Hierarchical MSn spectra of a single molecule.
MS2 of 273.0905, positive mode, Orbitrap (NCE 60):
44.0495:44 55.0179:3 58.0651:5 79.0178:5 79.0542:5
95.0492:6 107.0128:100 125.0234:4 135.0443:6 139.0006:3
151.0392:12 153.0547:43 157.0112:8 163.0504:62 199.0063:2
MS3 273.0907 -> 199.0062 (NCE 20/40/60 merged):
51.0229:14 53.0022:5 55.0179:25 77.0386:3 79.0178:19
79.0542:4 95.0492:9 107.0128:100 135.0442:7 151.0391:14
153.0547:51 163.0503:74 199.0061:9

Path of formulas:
C11H17N2O4S+ -(C3H10N2)-> C8H7O4S+
Which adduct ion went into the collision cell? [M+H]+. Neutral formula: C11H16N2O4S. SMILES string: CN(CCN)S(=O)(=O)c1ccc2c(c1)OCCO2.
